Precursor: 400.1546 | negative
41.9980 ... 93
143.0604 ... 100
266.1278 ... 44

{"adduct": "[M+Cl]-", "formula": "C20H23N5O2", "fragments": "41.9980 CNO-", "smiles": "CCc1noc(C2(NC(=O)c3cc(-c4ccccc4)n[nH]3)CCCCC2)n1", "name": "N-[1-(3-ETHYL-1,2,4-OXADIAZOL-5-YL)CYCLOHEXYL]-3-PHENYL-1H-PYRAZOLE-5-CARBOXAMIDE", "instrument": "Orbitrap ID-X", "collision_energy": "NCE 60"}
